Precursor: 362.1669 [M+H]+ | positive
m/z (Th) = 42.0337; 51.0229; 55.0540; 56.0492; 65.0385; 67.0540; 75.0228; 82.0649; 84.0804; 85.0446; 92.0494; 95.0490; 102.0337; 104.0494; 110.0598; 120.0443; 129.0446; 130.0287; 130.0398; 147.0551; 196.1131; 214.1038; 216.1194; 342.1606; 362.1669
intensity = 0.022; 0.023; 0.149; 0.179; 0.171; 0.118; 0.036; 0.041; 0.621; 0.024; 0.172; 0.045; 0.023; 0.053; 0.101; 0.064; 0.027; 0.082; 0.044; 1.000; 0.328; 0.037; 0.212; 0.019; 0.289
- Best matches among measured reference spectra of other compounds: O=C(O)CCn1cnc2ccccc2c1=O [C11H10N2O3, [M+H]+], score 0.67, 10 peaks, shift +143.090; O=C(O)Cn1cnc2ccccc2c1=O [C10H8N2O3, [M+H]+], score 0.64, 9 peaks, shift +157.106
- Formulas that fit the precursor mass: C14H22ClF2N7 (+0.8 ppm), C19H21F2N3O2 (-1.6 ppm), C14H24F5N3S (-4.1 ppm), C25H19N3 (+4.8 ppm); 36 CHNOPSFCl formulas within 5 ppm
- Which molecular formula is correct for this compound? C19H21F2N3O2
- Fragmentation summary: 216.1194 C11H16F2NO+; 196.1131 C11H15FNO+; 147.0551 C8H7N2O+; 84.0804 C5H10N+; 56.0492 C3H6N+
- Which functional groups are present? amide, benzene ring, piperidine, pyrimidine
- Give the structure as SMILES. O=C(CC1CC(F)(F)C1)N1CCC(n2cnc3ccccc3c2=O)CC1
- Which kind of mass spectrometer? Orbitrap ID-X, MSn scans merged into one pseudo-MS2
- CE: merged NCE 20/30/40/60
